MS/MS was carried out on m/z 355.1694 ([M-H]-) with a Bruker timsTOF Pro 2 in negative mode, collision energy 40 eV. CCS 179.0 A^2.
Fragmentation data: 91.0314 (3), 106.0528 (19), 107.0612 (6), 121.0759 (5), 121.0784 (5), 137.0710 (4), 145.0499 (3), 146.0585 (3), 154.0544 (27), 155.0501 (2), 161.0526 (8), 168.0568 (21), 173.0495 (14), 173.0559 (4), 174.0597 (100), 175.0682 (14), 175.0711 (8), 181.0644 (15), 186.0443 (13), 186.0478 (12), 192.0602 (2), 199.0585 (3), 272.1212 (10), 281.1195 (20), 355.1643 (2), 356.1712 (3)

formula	C18H21FN6O
smiles	COC1CN(Cc2c[nH]nc2-c2ccccc2F)CC1c1cn(C)nn1
